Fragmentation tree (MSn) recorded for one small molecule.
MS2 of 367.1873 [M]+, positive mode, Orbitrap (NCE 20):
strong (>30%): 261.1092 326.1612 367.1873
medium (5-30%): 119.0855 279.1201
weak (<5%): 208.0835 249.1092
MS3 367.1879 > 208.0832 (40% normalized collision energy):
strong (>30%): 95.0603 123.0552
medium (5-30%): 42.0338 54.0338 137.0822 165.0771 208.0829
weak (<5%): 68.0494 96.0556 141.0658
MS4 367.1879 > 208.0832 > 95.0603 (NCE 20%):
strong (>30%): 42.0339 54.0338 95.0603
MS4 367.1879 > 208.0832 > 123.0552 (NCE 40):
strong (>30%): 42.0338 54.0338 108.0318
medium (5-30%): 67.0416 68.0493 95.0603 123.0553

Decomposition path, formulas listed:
C19H23N6O2+ -(C11H13N)-> C8H10N5O2+ -(C3H3N3O2)-> C5H7N2+
C19H23N6O2+ -(C11H13N)-> C8H10N5O2+ -(C2H3N3O)-> C6H7N2O+
What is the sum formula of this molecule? C19H23N6O2+
Assigned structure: CC1=NNC2=[N+](C1C)C1C(=O)N(Cc3cc(C)ccc3C)C(=O)N(C)C1=N2
